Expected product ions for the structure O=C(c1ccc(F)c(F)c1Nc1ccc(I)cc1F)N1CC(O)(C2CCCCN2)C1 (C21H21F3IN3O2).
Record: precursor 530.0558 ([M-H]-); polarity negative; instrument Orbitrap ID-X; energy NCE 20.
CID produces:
235.9369 | 1.000
530.0529 | 0.425
404.9695 | 0.410
293.1093 | 0.357
384.9635 | 0.262
126.9049 | 0.224
389.9582 | 0.041
273.1029 | 0.040
402.9540 | 0.034
510.0470 | 0.028
182.0412 | 0.021
